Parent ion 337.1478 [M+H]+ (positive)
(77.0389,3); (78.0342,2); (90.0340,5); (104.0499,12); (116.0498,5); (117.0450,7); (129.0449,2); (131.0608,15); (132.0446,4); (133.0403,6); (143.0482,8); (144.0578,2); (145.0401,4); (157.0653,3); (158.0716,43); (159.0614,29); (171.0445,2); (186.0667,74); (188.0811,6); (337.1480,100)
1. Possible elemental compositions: C16H18F2N4O2 (+2.2 ppm), C15H23ClF2N2O2 (-3.2 ppm), C15H22F2O6 (+6.2 ppm); 55 CHNOPSFCl formulas within 10 ppm
2. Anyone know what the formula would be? C16H18F2N4O2
3. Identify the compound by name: 3-{3-[(difluoromethoxy)methyl]pyrrolidine-1-carbonyl}-2-(1-methyl-1H-pyrazol-4-yl)pyridine
4. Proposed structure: Cn1cc(-c2ncccc2C(=O)N2CCC(COC(F)F)C2)cn1
5. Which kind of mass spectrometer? Bruker timsTOF Pro 2
6. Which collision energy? stepped 20/40/60 eV
7. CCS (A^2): 173.7
